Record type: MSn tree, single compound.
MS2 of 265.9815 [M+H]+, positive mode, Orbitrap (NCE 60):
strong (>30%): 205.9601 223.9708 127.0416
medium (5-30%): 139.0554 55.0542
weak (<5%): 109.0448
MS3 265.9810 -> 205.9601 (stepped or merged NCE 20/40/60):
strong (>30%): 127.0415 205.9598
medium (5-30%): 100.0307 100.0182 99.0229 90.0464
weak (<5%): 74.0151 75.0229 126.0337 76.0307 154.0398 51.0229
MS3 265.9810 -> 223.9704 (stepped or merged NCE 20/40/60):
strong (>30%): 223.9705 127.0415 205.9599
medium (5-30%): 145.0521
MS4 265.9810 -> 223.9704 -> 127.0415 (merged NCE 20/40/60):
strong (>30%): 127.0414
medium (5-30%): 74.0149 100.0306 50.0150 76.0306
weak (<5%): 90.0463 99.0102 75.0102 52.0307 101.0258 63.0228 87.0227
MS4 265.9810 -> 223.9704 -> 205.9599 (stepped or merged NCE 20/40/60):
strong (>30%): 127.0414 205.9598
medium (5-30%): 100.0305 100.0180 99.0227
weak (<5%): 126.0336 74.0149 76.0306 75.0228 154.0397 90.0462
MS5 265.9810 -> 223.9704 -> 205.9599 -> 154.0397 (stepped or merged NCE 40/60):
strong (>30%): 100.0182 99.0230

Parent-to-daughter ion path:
C11H9BrNO2+ -(C2H4O2)-> C9H5BrN+
C11H9BrNO2+ -(C2H2O)-> C9H7BrNO+ -(BrH2O)-> C9H5N+
C11H9BrNO2+ -(C2H2O)-> C9H7BrNO+ -(H2O)-> C9H5BrN+
Write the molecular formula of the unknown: C11H8BrNO2
Annotated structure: COC(=O)c1ccc2c(Br)cccc2n1
